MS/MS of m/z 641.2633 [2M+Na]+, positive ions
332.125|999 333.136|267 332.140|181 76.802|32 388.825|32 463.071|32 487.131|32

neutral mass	309.1365
formula	C19H19NO3
instrument	Bruker timsTOF Pro 2
collision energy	20 eV
ccs	266.4
